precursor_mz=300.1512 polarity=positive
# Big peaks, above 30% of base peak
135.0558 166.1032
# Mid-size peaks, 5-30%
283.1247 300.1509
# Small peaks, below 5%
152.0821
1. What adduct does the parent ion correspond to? [M+H]+
2. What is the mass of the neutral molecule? 299.1434
3. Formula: C17H18FN3O
4. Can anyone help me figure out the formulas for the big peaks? 283.1247 C17H16FN2O+; 166.1032 C10H13FN+; 135.0558 C7H7N2O+
5. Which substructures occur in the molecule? amide, benzene ring, pyrazole, aryl fluoride
6. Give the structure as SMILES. O=C(NC1(Cc2ccc(F)cc2)CC1)c1n[nH]c2c1CCC2
7. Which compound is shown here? N-{1-[(4-fluorophenyl)methyl]cyclopropyl}-1H,4H,5H,6H-cyclopenta[c]pyrazole-3-carboxamide
8. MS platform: Bruker timsTOF Pro 2
9. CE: 20 eV
10. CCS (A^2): 168.7
